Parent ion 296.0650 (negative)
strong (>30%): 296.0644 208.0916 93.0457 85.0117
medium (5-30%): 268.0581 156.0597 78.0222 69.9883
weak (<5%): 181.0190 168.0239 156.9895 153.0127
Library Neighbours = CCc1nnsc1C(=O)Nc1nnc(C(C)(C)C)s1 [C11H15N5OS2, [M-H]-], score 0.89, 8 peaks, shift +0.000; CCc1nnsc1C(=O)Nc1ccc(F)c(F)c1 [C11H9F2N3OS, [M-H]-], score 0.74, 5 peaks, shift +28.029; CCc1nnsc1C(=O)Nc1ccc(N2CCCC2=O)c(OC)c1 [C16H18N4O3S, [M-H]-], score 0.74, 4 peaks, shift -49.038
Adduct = [M-H]-
Formula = C11H15N5OS2
Fragments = 156.0597 C6H10N3S-, 153.0127 C6H5N2OS-
Smiles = CCc1nnsc1C(=O)Nc1nnc(CC(C)C)s1
Instrument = Bruker timsTOF Pro 2
Collision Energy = 20/40/60 eV combined
Ccs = 171.3
